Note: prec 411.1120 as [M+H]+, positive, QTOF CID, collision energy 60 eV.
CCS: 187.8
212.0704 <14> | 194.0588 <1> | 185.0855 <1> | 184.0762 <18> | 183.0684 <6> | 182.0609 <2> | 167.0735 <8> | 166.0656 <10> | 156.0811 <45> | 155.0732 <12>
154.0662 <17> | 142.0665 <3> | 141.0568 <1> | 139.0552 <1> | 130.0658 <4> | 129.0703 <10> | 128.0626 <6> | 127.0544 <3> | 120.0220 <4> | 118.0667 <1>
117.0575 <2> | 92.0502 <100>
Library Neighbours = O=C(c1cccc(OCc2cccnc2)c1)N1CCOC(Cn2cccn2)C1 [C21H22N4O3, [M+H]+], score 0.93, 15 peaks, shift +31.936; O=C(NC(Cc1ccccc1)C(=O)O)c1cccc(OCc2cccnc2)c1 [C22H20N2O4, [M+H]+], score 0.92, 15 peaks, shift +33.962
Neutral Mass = 410.1033
Formula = C22H19ClN2O4
Precursor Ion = C22H20ClN2O4+
Fragments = 184.0762 C12H10NO+, 156.0811 C11H10N+, 92.0502 C6H6N+
Smiles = c1c(OCc2cccnc2)cccc1C(=O)NC(Cc1ccccc1Cl)C(=O)O
